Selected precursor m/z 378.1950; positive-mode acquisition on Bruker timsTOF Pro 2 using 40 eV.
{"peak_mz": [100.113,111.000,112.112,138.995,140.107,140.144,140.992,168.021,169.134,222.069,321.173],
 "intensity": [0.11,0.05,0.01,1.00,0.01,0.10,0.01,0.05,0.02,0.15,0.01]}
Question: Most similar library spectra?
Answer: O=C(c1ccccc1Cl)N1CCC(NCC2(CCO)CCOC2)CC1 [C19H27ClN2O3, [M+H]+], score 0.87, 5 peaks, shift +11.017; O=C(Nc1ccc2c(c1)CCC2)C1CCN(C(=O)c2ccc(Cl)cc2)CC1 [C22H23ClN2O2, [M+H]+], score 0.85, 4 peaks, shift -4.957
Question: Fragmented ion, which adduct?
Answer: [M+H]+
Question: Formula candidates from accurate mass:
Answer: C15H25F2N5O4 (+0.7 ppm), C20H28ClN3O2 (+1.9 ppm), C13H30F2N3O5P (-3.7 ppm); 57 CHNOPSFCl formulas within 10 ppm
Question: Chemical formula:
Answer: C20H28ClN3O2
Question: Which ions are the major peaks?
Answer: 222.069 C12H13ClNO+, 138.995 C7H4ClO+, 100.113 C6H14N+
Question: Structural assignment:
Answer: CCC1(CC)CNC(=O)C1NC1CCN(C(=O)c2ccccc2Cl)CC1
